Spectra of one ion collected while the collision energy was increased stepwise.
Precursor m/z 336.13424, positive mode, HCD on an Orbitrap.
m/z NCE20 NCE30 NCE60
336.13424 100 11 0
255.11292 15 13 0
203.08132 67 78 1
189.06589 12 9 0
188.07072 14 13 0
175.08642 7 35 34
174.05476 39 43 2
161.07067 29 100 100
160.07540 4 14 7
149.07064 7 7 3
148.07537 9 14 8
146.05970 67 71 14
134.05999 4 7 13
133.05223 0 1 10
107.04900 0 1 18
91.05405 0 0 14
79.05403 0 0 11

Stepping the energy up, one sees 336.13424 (C19H18N3O3+) lose its lead to 161.07067 (C9H9N2O+).
1. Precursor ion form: [M+H]+
2. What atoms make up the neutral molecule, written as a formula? C19H17N3O3
3. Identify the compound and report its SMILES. COc1ccccc1-c1cc(CNc2nc3cc(C)ccc3o2)on1
